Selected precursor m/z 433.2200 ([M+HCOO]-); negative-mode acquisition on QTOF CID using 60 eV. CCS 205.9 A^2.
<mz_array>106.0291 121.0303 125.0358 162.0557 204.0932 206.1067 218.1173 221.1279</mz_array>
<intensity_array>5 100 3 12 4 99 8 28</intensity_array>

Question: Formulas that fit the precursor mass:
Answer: C19H28N6O3 (-1.3 ppm), C18H32N2O7 (+2.2 ppm), C17H35F2O5P (+7.2 ppm), C10H33N10O2PS (-7.3 ppm), C21H34ClFO3 (+9.6 ppm); 64 CHNOPSFCl formulas within 10 ppm
Question: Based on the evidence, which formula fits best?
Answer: C19H28N6O3
Question: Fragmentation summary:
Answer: 221.1279 C12H17N2O2-; 162.0557 C9H8NO2-; 121.0303 C7H5O2-
Question: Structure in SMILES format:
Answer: CCC(C)Oc1cc(CN2CCN(C(=O)Cn3cnnn3)CC2)ccc1OC
